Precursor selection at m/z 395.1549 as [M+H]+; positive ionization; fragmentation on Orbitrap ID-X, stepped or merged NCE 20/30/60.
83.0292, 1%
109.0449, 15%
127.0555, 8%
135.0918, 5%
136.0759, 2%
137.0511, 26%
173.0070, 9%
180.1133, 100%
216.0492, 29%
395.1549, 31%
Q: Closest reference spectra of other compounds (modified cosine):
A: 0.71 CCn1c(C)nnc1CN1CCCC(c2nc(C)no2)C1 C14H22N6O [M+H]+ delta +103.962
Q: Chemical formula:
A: C18H23FN4O3S
Q: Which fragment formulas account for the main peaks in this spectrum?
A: 216.0492 C9H11FNO2S+, 180.1133 C9H14N3O+, 173.0070 C7H6FO2S+, 109.0449 C7H6F+
Q: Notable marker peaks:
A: 109.0449 = fluorobenzyl
Q: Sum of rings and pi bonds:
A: 9
Q: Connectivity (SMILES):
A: Cc1cc(S(=O)(=O)NCCOc2cc(N3CCCCC3)ncn2)ccc1F
